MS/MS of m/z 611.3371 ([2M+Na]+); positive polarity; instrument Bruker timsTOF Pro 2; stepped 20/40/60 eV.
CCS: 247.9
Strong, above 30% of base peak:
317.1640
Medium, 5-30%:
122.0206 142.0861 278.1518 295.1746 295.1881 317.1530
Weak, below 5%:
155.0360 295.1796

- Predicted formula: C19H22N2O
- Structure, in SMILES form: CN(C(=O)c1ccc(CN)cc1)C1CCc2ccccc2C1
